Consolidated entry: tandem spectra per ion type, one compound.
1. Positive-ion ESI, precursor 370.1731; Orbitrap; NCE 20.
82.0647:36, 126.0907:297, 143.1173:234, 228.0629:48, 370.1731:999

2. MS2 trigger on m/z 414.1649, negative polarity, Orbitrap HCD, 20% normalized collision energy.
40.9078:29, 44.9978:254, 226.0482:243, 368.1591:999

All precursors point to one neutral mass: 369.1658 from 370.1731 as [M+H]+; 369.1667 from 414.1649 as [M+HCOO]-.
Empirical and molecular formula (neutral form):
C18H22F3N3O2
For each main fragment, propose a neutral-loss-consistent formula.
from the [M+H]+ precursor, 228.0629 C11H9F3NO+, 143.1173 C7H15N2O+, 126.0907 C7H12NO+, 82.0647 C5H8N+
SMILES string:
C(=O)(CCC1CCNC1)NC1CC(=O)N(c2cccc(C(F)(F)F)c2)C1
